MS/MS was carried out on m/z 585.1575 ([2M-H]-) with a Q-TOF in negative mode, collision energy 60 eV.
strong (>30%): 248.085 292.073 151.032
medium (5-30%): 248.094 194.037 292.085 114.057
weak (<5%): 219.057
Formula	C15H16ClNO3
Rdbe	8
Smiles	O=C(O)C1CCN(C(=O)C2CC2c2cccc(Cl)c2)C1
